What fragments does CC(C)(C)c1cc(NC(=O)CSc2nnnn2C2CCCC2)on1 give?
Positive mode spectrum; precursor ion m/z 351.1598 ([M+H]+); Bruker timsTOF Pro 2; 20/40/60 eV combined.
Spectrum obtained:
- Major (over 30%): 115.006 [C2H3N4S+], 141.103 [C7H13N2O+], 143.003 [C3H3N4OS+], 167.082 [C8H11N2O2+], 185.075 [C8H13N2OS+], 211.066 [C8H11N4OS+], 213.070 [C9H13N2O2S+], 227.035, 351.160 [C15H23N6O2S+]
- Moderate (5 to 30%): 110.061 [C6H8NO+], 283.097 [C10H15N6O2S+], 295.098 [C11H15N6O2S+]
CCS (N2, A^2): 191.9
